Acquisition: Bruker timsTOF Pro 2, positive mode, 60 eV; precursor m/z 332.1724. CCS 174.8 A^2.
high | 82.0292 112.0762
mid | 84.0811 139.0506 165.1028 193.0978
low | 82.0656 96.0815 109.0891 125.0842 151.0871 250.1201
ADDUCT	[M+H]+
FORMULA	C16H21N5O3
SMILES	Cc1cnn(CC2CCCN2C(=O)Cn2ccc(=O)n(C)c2=O)c1
